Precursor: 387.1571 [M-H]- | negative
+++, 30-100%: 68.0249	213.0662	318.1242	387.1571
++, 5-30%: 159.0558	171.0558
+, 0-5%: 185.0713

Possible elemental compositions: C21H20N6O2 (-1.0 ppm), C23H23F3O2 (-1.6 ppm), C16H28F4N2S2 (+3.5 ppm), C11H29N6O5PS (-3.6 ppm); 58 CHNOPSFCl formulas within 5 ppm
Determine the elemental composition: C21H20N6O2
Fragmentation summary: 318.1242 C19H16N3O2-; 213.0662 C12H9N2O2-; 171.0558 C10H7N2O-; 159.0558 C9H7N2O-; 68.0249 C2H2N3-
Predicted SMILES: O=C(CCCc1nc(=O)c2ccccc2[nH]1)Nc1ccc(Cn2cncn2)cc1
Instrument: Orbitrap ID-X
Which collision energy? NCE 30
